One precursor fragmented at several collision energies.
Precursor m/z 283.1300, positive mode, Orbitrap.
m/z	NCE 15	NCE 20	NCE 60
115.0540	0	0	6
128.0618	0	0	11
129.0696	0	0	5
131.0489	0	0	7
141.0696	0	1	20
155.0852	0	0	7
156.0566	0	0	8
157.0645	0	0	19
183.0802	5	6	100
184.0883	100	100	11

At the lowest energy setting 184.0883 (C13H12O+) is the base peak; at the highest, 183.0802 (C13H11O+) is.
Adduct	[M+H-H2O]+
Formula	C14H16N6O2
Smiles	CC(O)c1ccc(-c2ccc(CNn3nnnc3N)o2)cc1
Name	1-[4-(5-{[(5-amino-1H-tetraazol-1-yl)amino]methyl}-2-furyl)phenyl]ethanol
